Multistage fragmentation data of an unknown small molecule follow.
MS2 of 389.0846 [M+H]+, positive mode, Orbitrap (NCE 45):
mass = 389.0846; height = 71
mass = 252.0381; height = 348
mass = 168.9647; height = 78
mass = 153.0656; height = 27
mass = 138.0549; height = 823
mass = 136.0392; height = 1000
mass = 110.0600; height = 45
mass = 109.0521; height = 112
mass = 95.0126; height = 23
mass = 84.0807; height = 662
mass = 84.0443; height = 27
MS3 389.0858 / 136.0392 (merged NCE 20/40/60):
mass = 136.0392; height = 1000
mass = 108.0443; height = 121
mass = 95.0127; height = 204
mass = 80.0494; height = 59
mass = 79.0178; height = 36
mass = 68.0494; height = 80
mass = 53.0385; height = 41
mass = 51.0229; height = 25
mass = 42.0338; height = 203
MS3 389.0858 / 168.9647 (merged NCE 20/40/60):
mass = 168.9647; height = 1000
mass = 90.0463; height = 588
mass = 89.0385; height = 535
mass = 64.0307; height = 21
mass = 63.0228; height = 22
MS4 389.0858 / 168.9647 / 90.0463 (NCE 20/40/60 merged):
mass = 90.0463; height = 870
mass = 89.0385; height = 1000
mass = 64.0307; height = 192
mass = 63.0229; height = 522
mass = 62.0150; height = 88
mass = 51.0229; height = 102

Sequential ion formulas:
C19H22BrN2O2+, minus C12H16BrN gives C7H6NO2+
C19H22BrN2O2+, minus C12H16N2O2 gives C7H6Br+, minus Br gives C7H6+
Question: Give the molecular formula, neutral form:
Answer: C19H21BrN2O2
Question: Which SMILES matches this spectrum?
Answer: Cn1cc(C(=O)N2CCCCC2Cc2ccccc2Br)ccc1=O
